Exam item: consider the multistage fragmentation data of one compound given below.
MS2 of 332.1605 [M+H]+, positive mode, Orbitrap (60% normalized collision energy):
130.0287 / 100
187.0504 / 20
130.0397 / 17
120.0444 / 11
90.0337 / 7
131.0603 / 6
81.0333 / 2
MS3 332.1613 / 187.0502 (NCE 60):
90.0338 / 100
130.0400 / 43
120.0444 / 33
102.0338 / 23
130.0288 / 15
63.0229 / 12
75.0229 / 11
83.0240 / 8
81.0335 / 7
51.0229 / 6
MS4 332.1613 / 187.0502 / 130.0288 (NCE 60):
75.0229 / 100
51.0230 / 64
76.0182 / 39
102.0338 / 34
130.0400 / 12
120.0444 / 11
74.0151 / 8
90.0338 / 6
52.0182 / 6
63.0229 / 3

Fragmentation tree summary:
C17H22N3O4+, minus C7H15NO2 gives C10H7N2O2+, minus C2H3NO gives C8H4NO+
Give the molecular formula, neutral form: C17H21N3O4
Structural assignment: COCC1(O)CCN(C(=O)c2ccccc2-c2nc(C)no2)CC1
